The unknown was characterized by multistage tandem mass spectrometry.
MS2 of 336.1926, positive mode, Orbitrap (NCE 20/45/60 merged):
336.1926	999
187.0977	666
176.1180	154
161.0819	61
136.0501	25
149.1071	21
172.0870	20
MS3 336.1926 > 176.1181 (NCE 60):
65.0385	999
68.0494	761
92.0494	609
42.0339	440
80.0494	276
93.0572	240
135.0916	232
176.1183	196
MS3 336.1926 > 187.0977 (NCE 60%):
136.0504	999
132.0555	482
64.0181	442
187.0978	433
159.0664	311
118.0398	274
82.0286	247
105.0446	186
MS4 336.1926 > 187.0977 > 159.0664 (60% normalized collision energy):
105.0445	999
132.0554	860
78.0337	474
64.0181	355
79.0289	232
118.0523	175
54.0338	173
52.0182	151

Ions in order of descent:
C18H22N7+ -(C8H8N4)-> C10H14N3+
C18H22N7+ -(C8H11N3)-> C10H11N4+ -(C2H4)-> C8H7N4+
What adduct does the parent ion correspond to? [M+H]+. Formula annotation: C18H21N7. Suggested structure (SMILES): Cc1nc(C2CC2)cc(N2CCN(c3nccn4nccc34)CC2)n1.
